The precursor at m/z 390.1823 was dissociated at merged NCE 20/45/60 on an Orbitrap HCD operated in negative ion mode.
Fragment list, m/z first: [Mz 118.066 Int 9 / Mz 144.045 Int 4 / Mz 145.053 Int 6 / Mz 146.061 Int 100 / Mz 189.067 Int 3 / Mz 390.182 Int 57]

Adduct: [M-H]-
Formula: C23H25N3O3
Smiles: Cc1ccc(C(=O)N2CCC(NC(=O)Cc3ccc4c(c3)NC(=O)C4)CC2)cc1
